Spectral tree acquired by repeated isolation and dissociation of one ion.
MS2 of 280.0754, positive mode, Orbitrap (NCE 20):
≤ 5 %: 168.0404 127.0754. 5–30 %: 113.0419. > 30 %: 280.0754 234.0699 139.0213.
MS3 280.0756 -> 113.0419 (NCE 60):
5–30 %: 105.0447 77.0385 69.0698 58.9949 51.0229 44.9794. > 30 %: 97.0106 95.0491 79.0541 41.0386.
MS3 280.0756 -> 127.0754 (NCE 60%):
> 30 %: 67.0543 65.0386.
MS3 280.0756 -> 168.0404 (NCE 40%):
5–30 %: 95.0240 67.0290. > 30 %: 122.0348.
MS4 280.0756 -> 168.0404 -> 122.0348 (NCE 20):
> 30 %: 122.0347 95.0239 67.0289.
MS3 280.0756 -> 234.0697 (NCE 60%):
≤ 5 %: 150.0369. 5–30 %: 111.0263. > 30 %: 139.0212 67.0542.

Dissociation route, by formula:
C12H14N3O3S+ -(C6H5N3O3)-> C6H9S+
C12H14N3O3S+ -(C6H8S)-> C6H6N3O3+ -(CH2O2)-> C5H4N3O+
C12H14N3O3S+ -(CH2O2)-> C11H12N3OS+
adduct: [M+H]+
formula: C12H13N3O3S
smiles: Cc1cc(C(=O)Nc2cnn(CC(=O)O)c2)sc1C
